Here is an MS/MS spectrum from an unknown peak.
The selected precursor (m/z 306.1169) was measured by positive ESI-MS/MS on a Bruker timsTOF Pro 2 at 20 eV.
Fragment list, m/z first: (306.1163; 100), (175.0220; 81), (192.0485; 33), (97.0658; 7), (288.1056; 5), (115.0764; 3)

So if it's [M+H]+, the molecule itself is 306.1169 - 1.0073 = 305.1096 Da.
Accurate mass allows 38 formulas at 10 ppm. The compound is C16H19NO3S (+3.5 ppm, 8 rings plus double bonds).
Breaking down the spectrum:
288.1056 C16H18NO2S+, loss of water (H2O)
192.0485 C10H10NOS+, loss of C6H10O2
175.0220 C10H7OS+, loss of C6H13NO2
97.0658 C6H9O+, loss of C10H11NO2S
Substructure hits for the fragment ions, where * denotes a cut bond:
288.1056 *CCC1(NC(=O)c2cc3cc(C)ccc3s2)CCOC1
192.0485 *NC(=O)c1cc2cc(C)ccc2s1
175.0220 *C(=O)c1cc2cc(C)ccc2s1
97.0658 *CCC1(*)CCOC1
The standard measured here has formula C16H19NO3S and structure Cc1ccc2sc(C(=O)NC3(CCO)CCOC3)cc2c1.
This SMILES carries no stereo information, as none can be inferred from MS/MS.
